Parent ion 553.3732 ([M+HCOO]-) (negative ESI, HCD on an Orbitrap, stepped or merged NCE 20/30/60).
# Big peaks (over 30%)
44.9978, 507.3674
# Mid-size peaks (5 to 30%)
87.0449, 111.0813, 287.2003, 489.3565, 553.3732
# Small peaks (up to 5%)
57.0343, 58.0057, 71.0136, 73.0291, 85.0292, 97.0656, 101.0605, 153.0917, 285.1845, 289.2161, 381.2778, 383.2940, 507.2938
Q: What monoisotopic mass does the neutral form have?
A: 508.3764
Q: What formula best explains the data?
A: C30H52O6
Q: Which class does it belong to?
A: Lipids and lipid-like molecules > Prenol lipids > Triterpenoids
Q: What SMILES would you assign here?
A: CC(C)(O)C(O)CCC(CO)C1CCC2(C)C3=C(CC(O)C12C)C1(C)CC(O)C(O)C(C)(C)C1CC3
Q: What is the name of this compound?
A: Fasciculol C
Q: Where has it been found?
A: Hypholoma fasciculare, Hypholoma lateritium
